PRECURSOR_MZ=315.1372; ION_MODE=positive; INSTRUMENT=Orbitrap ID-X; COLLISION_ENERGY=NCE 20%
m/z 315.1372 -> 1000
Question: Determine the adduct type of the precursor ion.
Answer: [M+H]+
Question: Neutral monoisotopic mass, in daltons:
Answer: 314.1298
Question: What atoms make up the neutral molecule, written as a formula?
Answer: C17H19ClN4
